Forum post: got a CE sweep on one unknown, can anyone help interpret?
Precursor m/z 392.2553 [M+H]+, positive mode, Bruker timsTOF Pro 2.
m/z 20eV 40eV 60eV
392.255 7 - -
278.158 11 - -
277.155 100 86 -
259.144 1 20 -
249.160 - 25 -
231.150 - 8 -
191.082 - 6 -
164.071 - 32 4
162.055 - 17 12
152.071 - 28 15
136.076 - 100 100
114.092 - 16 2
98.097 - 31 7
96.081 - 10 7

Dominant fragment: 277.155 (C15H21N2O3+) at low energy, 136.076 (C8H10NO+) at high energy.
{"fragments": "277.155 C15H21N2O3+, 259.144 C15H19N2O2+, 249.160 C14H21N2O2+, 164.071 C9H10NO2+, 162.055 C9H8NO2+, 136.076 C8H10NO+, 114.092 C6H12NO+, 98.097 C6H12N+", "formula": "C21H33N3O4", "smiles": "Cc1cn(C)c(CC(=O)N2CCCC(C)(O)C2)c1C(=O)N1CCCC(C)(O)C1"}
